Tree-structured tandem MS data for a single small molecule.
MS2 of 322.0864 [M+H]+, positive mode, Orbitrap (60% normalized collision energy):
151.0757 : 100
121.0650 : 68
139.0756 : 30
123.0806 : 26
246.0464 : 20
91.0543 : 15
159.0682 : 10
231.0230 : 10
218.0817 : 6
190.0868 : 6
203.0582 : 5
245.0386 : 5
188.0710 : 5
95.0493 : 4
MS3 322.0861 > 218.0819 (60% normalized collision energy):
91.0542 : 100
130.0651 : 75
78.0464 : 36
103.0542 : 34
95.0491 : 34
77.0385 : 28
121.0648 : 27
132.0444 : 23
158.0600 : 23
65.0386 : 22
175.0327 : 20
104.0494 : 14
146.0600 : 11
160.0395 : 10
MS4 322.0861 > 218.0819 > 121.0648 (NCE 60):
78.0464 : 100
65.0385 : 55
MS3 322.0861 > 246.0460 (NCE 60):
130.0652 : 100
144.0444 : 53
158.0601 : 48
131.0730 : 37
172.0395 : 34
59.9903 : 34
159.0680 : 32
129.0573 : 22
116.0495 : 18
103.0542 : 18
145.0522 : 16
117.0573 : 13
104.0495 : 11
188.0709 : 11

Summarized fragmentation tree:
C14H16N3O4S+ -(C2H6NO2)-> C12H10N2O2S+
Q: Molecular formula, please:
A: C14H15N3O4S
Q: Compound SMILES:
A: COc1ccc(OC)c(-c2cc(=O)[nH]c(=S)n2CC(N)=O)c1
